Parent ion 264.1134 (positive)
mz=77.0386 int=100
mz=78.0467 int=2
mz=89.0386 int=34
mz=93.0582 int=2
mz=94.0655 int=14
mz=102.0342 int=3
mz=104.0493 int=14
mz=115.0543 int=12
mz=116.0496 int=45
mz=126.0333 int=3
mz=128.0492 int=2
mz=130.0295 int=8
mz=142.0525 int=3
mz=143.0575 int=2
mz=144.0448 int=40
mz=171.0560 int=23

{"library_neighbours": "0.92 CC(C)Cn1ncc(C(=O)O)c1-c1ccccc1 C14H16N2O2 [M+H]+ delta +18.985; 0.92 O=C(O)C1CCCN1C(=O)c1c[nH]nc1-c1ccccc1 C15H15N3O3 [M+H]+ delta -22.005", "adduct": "[M+H]+", "formula": "C16H13N3O", "precursor_ion": "C16H14N3O+", "fragments": "171.0560 C10H7N2O+, 94.0655 C6H8N+, 77.0386 C6H5+", "rdbe": "12", "groups": "amide; benzene ring; pyrazole", "smiles": "O=C(Nc1ccccc1)c1c[nH]nc1-c1ccccc1", "name": "N,3-diphenyl-1H-pyrazole-4-carboxamide", "instrument": "Bruker timsTOF Pro 2", "collision_energy": "60 eV", "ccs": "159.1"}
